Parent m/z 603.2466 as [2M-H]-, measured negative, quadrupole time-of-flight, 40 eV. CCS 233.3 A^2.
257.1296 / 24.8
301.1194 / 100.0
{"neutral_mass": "302.1267", "formula": "C16H18N2O4", "precursor_ion": "C32H35N4O8-", "fragments": "301.1194 C16H17N2O4-; 257.1296 C15H17N2O2-", "groups": "carboxylic acid, amide, lactam, benzene ring, pyrrolidine", "smiles": "CC1(C(=O)O)CCN(C(=O)c2ccc3c(c2)CCC(=O)N3)C1"}
